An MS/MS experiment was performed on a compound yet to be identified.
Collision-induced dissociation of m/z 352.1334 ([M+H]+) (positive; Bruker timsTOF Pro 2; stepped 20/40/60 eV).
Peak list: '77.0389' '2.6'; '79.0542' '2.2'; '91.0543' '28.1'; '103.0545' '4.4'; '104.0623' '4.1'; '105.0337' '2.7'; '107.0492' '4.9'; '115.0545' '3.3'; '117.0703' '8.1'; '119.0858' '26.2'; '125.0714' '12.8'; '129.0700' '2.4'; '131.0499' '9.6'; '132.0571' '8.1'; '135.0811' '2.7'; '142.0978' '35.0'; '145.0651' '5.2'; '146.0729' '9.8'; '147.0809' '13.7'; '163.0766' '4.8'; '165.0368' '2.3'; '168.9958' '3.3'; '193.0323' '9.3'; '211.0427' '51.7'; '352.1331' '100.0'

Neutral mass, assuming [M+H]+: 352.1334 - 1.0073 = 351.1261 Da.
formula_candidates=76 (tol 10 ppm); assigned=C16H21N3O4S; error=+2.4 ppm; rdbe=8
Formulas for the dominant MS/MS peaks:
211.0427 C10H11O3S+, loss of C6H11N3O
193.0323 C10H9O2S+, loss of C6H13N3O2
147.0809 C10H11O+, loss of C6H11N3O3S
142.0978 C6H12N3O+, loss of C10H10O3S
131.0499 C9H7O+, loss of C7H15N3O3S
125.0714 C6H9N2O+, loss of C10H13NO3S
119.0858 C9H11+, loss of C7H11N3O4S
117.0703 C9H9+, loss of C7H13N3O4S
91.0543 C7H7+, loss of C9H15N3O4S; benzyl/tropylium
Cleaved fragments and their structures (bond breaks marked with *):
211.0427 *S(=O)(=O)c1cccc2c1OC(C)(C)C2
147.0809 *c1cccc2c1OC(C)(C)C2
142.0978 *Nc1nnc(CC(C)C)o1
125.0714 *c1nnc(CC(C)C)o1
These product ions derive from CC(C)Cc1nnc(NS(=O)(=O)c2cccc3c2OC(C)(C)C3)o1, molecular formula C16H21N3O4S.
